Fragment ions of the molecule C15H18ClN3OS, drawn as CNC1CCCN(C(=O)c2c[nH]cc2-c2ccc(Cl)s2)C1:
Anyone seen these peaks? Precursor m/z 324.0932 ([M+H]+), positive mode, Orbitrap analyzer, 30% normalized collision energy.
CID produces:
84.0804 [100]
115.1227 [86]
141.1020 [3]
209.9776 [51]
293.0518 [3]
